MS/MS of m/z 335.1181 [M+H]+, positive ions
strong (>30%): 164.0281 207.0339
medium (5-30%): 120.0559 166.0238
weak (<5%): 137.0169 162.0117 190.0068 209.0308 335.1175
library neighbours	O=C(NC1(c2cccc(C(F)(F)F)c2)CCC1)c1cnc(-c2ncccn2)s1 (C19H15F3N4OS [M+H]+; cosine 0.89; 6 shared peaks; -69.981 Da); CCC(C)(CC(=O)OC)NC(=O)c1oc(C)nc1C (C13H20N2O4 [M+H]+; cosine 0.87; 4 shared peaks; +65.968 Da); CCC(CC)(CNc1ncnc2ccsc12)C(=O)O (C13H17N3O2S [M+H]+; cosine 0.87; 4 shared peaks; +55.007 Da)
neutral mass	334.1100
candidate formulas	C14H26Cl2F2S (+2.4 ppm), C13H23N2O4PS (-2.4 ppm), C15H18N4O3S (+2.6 ppm), C11H23FO8S (+3.2 ppm), C13H23ClF3O2P (+9.6 ppm); 79 CHNOPSFCl formulas within 10 ppm
formula	C15H18N4O3S
fragments	207.0339 C8H7N4OS+; 190.0068 C8H4N3OS+; 164.0281 C7H6N3S+; 137.0169 C6H5N2S+
groups	amide, methoxy, thiazole, pyrimidine
smiles	COCC1(NC(=O)c2cnc(-c3ncccn3)s2)CCOCC1
instrument	Bruker timsTOF Pro 2
collision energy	40 eV
ccs	180.9
